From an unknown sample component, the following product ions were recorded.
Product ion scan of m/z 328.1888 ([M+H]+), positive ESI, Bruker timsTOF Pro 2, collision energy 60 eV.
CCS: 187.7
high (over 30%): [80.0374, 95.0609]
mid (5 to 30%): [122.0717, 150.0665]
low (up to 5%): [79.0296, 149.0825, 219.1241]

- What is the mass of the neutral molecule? 327.1808
- The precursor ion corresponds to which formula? C16H22N7O+
- Main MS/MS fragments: 150.0665 C7H8N3O+; 122.0717 C6H8N3+; 95.0609 C5H7N2+; 80.0374 C4H4N2+
- What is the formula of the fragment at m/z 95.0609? C5H7N2+
- Interpret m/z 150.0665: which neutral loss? C9H14N4
- Which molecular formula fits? C16H21N7O
- Ring/double-bond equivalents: 10
- Substructures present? amide, aniline nitrogen, piperazine, pyrimidine
- Proposed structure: Cc1nccc(N2CCN(C(=O)c3cnc(N(C)C)cn3)CC2)n1
